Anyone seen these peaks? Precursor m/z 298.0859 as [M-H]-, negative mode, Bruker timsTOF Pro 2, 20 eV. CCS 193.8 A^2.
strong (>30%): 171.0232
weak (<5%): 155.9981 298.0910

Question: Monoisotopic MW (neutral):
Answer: 299.0940
Question: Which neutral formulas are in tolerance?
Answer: C13H10FN7O (+0.3 ppm), C12H17N3O4S (-2.7 ppm), C12H20ClF2NOS (+3.2 ppm), C10H16F3N3O2S (+5.5 ppm), C17H14FNO3 (-8.7 ppm); 43 CHNOPSFCl formulas within 10 ppm
Question: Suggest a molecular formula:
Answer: C12H17N3O4S
Question: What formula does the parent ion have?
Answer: C12H16N3O4S-
Question: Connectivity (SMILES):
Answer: CS(=O)(=O)c1ccc(NC(=O)NCC2CCCO2)cn1
Question: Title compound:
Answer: 1-(6-methanesulfonylpyridin-3-yl)-3-[(oxolan-2-yl)methyl]urea
